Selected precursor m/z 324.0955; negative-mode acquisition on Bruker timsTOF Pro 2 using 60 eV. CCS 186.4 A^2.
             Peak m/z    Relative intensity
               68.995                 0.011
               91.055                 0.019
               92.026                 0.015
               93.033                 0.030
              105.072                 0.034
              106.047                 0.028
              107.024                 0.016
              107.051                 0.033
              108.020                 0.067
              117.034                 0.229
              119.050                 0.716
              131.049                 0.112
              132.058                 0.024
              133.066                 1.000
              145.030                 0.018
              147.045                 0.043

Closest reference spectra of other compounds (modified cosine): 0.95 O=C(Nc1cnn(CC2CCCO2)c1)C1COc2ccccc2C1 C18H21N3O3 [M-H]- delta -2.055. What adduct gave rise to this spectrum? [M-H]-. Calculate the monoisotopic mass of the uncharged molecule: 325.1038. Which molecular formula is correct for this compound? C15H14F3N3O2. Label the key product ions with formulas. 133.066 C9H9O-; 131.049 C9H7O-; 119.050 C8H7O-; 117.034 C8H5O-; 108.020 C4H2N3O-. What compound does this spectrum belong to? N-[1-(2,2,2-trifluoroethyl)-1H-pyrazol-4-yl]-3,4-dihydro-2H-1-benzopyran-3-carboxamide. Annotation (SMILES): O=C(Nc1cnn(CC(F)(F)F)c1)C1COc2ccccc2C1.
